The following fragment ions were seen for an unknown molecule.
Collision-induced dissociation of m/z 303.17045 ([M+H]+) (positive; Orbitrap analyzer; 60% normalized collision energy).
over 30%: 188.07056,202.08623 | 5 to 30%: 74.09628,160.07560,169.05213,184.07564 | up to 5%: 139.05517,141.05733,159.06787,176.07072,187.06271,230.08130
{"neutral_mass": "302.1630", "precursor_ion": "C17H23N2O3+", "formula": "C17H22N2O3", "smiles": "[nH]1c(=O)c(CCC(=O)N(C)CCC)cc2cc(OC)ccc12"}
